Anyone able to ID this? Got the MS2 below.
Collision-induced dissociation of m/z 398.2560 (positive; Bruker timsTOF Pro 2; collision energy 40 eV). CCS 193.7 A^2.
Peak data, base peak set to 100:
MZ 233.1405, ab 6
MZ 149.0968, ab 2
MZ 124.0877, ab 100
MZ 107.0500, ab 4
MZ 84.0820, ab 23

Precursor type [M+H]+; M(neutral) = 398.2560 - 1.0073 = 397.2487 Da.
formula_candidates=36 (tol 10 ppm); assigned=C22H31N5O2; error=+2.4 ppm; rdbe=10
Explained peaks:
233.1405 C12H17N4O+, loss of C10H15NO
124.0877 C6H10N3+, loss of C16H22N2O2
107.0500 C7H7O+, loss of C15H25N5O
84.0820 C5H10N+, loss of C17H22N4O2; tetrahydropyridinium (piperidine type)
Hence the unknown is CC(C)Oc1ccccc1CNC(=O)N1CCCCC1c1nnc2n1CCCC2, corresponding to C22H31N5O2.
